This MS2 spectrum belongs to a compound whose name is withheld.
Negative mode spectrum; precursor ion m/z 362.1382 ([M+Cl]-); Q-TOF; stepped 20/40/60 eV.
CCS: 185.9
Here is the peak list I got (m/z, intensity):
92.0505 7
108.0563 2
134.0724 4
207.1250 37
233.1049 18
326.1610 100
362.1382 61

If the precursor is [M+Cl]-, then M = 362.1382 - 34.9694 = 327.1688 Da.
28 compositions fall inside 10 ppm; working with C17H21N5O2 (-2.2 ppm; RDBE 10).
Interpreting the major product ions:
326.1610 C17H20N5O2-, loss of hydrogen chloride (ClH)
233.1049 C11H13N4O2-, loss of C6H8ClN
207.1250 C10H15N4O-, loss of C7H6ClNO
134.0724 C7H8N3-, loss of C10H13ClN2O2
92.0505 C6H6N-, loss of C11H15ClN4O2
Cleaved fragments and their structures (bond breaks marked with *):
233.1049 *C(=O)NC1CCOCC1Nc1ccnc(C)n1
207.1250 *NC1CCOCC1Nc1ccnc(C)n1
134.0724 *CC(*)Nc1ccnc(C)n1
92.0505 *Cc1cccnc1
Formula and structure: C17H21N5O2; c1ccc(CC(=O)NC2CCOCC2Nc2ccnc(C)n2)cn1
